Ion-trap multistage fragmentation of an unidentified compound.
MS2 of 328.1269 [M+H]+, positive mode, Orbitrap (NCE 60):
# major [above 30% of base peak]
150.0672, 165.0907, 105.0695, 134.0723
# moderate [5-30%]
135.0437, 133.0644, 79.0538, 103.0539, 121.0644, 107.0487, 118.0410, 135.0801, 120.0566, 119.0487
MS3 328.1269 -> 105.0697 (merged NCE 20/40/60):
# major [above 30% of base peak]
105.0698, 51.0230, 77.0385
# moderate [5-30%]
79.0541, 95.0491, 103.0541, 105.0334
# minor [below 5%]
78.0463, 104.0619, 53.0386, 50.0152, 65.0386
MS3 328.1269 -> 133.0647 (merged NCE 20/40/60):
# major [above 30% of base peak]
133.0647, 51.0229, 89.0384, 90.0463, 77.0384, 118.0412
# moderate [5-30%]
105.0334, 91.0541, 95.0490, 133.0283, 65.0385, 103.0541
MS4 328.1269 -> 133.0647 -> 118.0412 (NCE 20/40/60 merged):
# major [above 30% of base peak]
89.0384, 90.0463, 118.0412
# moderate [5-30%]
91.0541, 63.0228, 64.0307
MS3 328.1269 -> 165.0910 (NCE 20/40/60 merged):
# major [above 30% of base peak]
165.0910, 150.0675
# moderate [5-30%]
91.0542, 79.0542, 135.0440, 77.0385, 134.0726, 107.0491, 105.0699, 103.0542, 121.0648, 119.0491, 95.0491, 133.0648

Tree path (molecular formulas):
C15H17F3N3O2+ -(C7H8F3N3O2)-> C8H9+
C15H17F3N3O2+ -(C6H8F3N3O)-> C9H9O+ -(CH3)-> C8H6O+
C15H17F3N3O2+ -(C5H4F3N3)-> C10H13O2+
{"formula": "C15H16F3N3O2", "smiles": "COc1ccc(CCNc2nccc(C(F)(F)F)n2)cc1OC"}
